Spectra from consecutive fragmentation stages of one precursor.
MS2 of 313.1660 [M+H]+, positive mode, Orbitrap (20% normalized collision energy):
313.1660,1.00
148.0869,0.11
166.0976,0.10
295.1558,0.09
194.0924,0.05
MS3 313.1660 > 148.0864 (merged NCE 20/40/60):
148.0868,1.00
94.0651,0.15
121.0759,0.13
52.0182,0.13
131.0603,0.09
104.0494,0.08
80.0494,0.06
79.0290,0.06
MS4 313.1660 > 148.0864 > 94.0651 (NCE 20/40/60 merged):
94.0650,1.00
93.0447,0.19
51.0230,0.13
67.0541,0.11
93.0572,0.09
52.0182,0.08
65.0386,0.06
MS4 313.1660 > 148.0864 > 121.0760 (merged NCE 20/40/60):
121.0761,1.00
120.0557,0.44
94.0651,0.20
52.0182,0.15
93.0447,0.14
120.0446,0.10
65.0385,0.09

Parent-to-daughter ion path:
C17H21N4O2+ -(C9H11NO2)-> C8H10N3+ -(C2H2N2)-> C6H8N+
C17H21N4O2+ -(C9H11NO2)-> C8H10N3+ -(CHN)-> C7H9N2+
- Which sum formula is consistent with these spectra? C17H20N4O2
- Elucidated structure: CCOc1ccc(NC(=O)c2cncc(N3CCCC3)n2)cc1
